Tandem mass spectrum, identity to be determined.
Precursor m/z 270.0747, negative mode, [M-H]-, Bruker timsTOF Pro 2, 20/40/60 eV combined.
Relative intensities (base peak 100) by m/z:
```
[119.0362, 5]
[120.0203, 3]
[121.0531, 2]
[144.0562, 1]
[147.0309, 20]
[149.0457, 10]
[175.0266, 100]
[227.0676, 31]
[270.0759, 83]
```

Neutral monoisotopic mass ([M-H]-): 270.0747 + 1.0073 = 271.0820 Da
Note: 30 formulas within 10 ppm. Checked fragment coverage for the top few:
C13H12F3NO2 -0.1 ppm, 100%
C11H9N7O2 +0.8 ppm, 100%
C11H17N3OS2 +2.5 ppm, 100%
C8H10FN7O3 -3.5 ppm, 100%
C10H13N3O6 +5.7 ppm, 100%
Both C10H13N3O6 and C11H9N7O2 rationalize the MS/MS pattern to the same extent, and the correct formula is C11H9N7O2 (+0.8 ppm, RDBE 11).
Interpretation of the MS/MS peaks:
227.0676 C10H7N6O-, loss of isocyanic acid (CHNO)
175.0266 C7H3N4O2-, loss of C4H5N3
149.0457 C6H5N4O-, loss of C5H3N3O
147.0309 C6H3N4O-, loss of C5H5N3O
119.0362 C5H3N4-, loss of C6H5N3O2
Bond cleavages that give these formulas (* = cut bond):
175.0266 *C(=O)Nc1nnc(-c2ccco2)[nH]1
149.0457 *Nc1nnc(-c2ccco2)[nH]1
147.0309 *Nc1nnc(-c2ccco2)[nH]1
Structure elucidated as Nc1nccnc1C(=O)Nc1nnc(-c2ccco2)[nH]1; its formula is C11H9N7O2.
